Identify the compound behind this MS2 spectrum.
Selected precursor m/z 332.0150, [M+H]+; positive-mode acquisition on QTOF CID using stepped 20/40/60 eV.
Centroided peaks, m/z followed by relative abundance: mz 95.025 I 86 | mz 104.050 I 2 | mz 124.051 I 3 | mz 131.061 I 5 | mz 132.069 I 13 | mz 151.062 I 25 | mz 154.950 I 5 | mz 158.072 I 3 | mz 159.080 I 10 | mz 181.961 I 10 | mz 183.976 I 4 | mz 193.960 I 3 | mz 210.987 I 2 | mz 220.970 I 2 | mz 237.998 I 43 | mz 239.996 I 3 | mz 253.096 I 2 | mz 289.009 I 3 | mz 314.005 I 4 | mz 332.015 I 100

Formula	C13H10BrN5O
Smiles	c1(C(=O)Nc2cnn(-c3ccccc3Br)c2)cc[nH]n1
